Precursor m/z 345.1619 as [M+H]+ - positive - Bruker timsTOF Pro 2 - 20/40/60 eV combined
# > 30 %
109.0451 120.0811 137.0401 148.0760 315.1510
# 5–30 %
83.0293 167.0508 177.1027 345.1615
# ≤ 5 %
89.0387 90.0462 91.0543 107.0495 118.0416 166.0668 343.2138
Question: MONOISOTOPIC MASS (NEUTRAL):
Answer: 344.1536
Question: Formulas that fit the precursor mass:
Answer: C14H25ClN6S (-1.1 ppm), C19H21FN2O3 (+2.9 ppm), C12H29N2O5PS (+3.3 ppm), C12H26F2N4OS2 (+8.8 ppm); 62 CHNOPSFCl formulas within 10 ppm
Question: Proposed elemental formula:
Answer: C19H21FN2O3
Question: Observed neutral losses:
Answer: CH2O (formaldehyde) to 315.1510
Question: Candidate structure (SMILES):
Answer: CNC(=O)c1ccc(CN(C)Cc2cc(F)cc3c2OCOC3)cc1
Question: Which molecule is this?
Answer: 4-({[(6-fluoro-2,4-dihydro-1,3-benzodioxin-8-yl)methyl](methyl)amino}methyl)-N-methylbenzamide
